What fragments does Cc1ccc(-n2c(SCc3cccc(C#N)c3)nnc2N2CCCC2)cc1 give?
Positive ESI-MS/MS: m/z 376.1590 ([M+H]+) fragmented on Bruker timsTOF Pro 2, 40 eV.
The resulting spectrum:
- > 30 %: 260.109	259.102	232.078
- 5–30 %: 376.158	231.070	187.124	164.041	70.065
Collision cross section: 188.8
